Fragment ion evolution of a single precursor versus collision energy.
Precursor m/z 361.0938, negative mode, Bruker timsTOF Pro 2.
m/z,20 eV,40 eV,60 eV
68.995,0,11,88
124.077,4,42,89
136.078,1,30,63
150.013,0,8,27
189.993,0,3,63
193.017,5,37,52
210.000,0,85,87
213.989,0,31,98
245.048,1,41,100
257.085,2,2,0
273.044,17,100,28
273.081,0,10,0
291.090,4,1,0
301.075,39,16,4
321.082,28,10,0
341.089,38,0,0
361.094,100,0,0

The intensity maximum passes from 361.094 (C16H17ClF3N2O2-) at low energy to 245.048 (C13H10ClN2O-) at high energy.
Adduct: [M-H]-
Fragments: 341.089 C16H16ClF2N2O2-, 321.082 C16H15ClFN2O2-, 301.075 C16H14ClN2O2-, 245.048 C13H10ClN2O-, 210.000 C9H4ClFN2O-, 193.017 C9H6ClN2O-, 124.077 C7H10NO-, 68.995 CF3-
Formula: C16H18ClF3N2O2
Smiles: O=C(NC(c1ccc(Cl)cc1)C(F)(F)F)N1CCC2CCC(O)C21
